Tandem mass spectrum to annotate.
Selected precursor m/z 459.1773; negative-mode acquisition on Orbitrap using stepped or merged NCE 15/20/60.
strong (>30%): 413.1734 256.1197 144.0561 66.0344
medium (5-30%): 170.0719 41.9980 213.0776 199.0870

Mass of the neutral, [M+HCOO]- basis: 459.1773 - 44.9982 = 414.1791 Da
Against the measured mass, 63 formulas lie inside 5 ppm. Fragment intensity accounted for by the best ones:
C15H26N8O4S -1.6 ppm, 100%
C20H26ClF3N4 -1.7 ppm, 100%
C23H30N2OS2 -2.1 ppm, 82%
C17H29F3N2O4S -2.2 ppm, 79%
C23H22N6O2 -3.2 ppm, 100%
Tie-break: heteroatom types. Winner C23H22N6O2 (-3.2 ppm, RDBE 16); runner-up C15H26N8O4S needs more element kinds.
Fragment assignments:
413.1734 C23H21N6O2-, loss of formic acid from the adduct (CH2O2)
256.1197 C13H14N5O-, loss of C11H9NO3
213.0776 C11H9N4O-, loss of C13H14N2O3
199.0870 C12H11N2O-, loss of C12H12N4O3
144.0561 C8H6N3-, loss of C16H17N3O4
66.0344 C4H4N-, loss of C20H19N5O4
41.9980 CNO-, loss of C23H23N5O3; cyanate
Taken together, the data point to 2-(1H-INDOL-3-YL)-1-{4-[5-(PYRIDIN-4-YL)-1H-PYRAZOLE-3-CARBONYL]PIPERAZIN-1-YL}ETHAN-1-ONE (C23H22N6O2; O=C(Cc1c[nH]c2ccccc12)N1CCN(C(=O)c2cc(-c3ccncc3)n[nH]2)CC1).
